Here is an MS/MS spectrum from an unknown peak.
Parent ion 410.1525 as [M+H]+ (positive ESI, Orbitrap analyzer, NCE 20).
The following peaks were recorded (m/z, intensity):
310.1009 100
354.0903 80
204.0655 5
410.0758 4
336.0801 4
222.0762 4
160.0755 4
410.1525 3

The [M+H]+ assignment implies a neutral mass of 410.1525 - 1.0073 = 409.1452 Da.
74 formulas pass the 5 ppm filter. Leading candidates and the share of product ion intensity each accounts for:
C20H25FNO5P -0.5 ppm, 100%
C19H21F2N3O5 +0.7 ppm, 100%
C14H19N9O6 -1.5 ppm, 100%
C22H23N3O3S -1.9 ppm, 98%
Same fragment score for C22H23N3O3S and C14H19N9O6; reported formula C22H23N3O3S (error -1.9 ppm, RDBE 13).
Interpreting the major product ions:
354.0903 C18H16N3O3S+, loss of butene (C4H8)
336.0801 C18H14N3O2S+, loss of C4H10O
310.1009 C17H16N3OS+, loss of C5H8O2 (Boc group as isobutene + CO2)
204.0655 C11H10NO3+, loss of C11H14N2S
160.0755 C10H10NO+, loss of C12H14N2O2S
All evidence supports C22H23N3O3S with the connectivity c1ccc2nc(NC(=O)c3cccc4c3CN(C(=O)OC(C)(C)C)CC4)sc2c1.
